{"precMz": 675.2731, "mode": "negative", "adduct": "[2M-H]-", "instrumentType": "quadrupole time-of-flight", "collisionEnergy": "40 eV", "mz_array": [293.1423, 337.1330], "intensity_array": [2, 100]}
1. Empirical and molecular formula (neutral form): C17H23ClN2O3
2. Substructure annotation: carboxylic acid; amide; tertiary amine; benzene ring; piperidine; aryl chloride
3. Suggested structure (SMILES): CCN(CC(=O)O)C1CCN(C(=O)c2ccc(Cl)c(C)c2)CC1
4. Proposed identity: 2-{[1-(4-chloro-3-methylbenzoyl)piperidin-4-yl](ethyl)amino}acetic acid
